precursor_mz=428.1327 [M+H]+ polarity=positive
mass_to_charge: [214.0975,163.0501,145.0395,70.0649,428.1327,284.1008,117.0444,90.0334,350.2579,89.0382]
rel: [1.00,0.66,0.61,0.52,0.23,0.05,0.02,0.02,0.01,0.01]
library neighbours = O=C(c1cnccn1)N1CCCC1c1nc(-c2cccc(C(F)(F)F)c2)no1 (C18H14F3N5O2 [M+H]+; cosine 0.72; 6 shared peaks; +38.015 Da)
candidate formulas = C21H16F3N5O2 (-0.4 ppm), C26H19ClFN3 (+0.6 ppm), C17H26N5O2PS2 (-2.6 ppm), C24H23F2NS2 (+3.3 ppm); 105 CHNOPSFCl formulas within 5 ppm
formula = C21H16F3N5O2
fragments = 214.0975 C12H12N3O+, 145.0395 C8H5N2O+, 70.0649 C4H8N+
rdbe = 15
smiles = O=C(c1n[nH]c2ccccc12)N1CCCC1c1nc(-c2cccc(C(F)(F)F)c2)no1
name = 3-(2-{3-[3-(TRIFLUOROMETHYL)PHENYL]-1,2,4-OXADIAZOL-5-YL}PYRROLIDINE-1-CARBONYL)-1H-INDAZOLE
instrument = Orbitrap ID-X
collision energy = merged NCE 20/30/60
